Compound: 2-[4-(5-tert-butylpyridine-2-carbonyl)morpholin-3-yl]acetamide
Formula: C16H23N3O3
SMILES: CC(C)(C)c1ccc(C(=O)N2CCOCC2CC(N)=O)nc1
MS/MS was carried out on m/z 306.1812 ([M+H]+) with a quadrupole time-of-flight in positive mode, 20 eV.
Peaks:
peaks = {134.0970: 2, 162.0920: 4, 180.1026: 6, 205.1342: 100, 223.1448: 2, 247.1448: 34, 261.1607: 2, 289.1554: 39, 306.1818: 85}
Ion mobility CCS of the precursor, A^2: 174.9
